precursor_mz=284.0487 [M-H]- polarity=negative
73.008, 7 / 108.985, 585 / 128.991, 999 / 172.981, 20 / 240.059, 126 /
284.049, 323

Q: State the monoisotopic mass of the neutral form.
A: 285.0568
Q: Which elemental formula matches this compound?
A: C13H13ClFNO3
Q: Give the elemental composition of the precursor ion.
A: C13H12ClFNO3-
Q: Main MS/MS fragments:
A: 240.059 C12H12ClFNO-, 128.991 C6H3ClF-, 108.985 C6H2Cl-
Q: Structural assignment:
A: CC1(C(=O)O)CCN(C(=O)c2ccc(Cl)cc2F)C1
Q: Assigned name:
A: 1-(4-chloro-2-fluorobenzoyl)-3-methylpyrrolidine-3-carboxylic acid
Q: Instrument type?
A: Orbitrap ID-X, MSn scans merged into one pseudo-MS2
Q: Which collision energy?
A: merged NCE 20/30/40/60
